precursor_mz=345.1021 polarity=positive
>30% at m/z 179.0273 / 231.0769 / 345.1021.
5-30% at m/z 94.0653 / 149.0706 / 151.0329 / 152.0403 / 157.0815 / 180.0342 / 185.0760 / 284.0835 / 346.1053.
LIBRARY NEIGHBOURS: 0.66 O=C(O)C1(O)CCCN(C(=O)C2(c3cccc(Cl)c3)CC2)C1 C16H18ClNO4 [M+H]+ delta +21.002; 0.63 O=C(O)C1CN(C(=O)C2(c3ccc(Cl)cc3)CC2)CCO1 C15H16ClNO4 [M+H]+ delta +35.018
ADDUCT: [M+H]+
FORMULA: C16H16N4O3S
RDBE: 11
SMILES: Cc1ccc([N+](=O)[O-])c(C)c1NCc1cc(=O)n2c(C)csc2n1
INSTRUMENT: Bruker timsTOF Pro 2
COLLISION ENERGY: 20/40/60 eV combined
CCS: 180.8
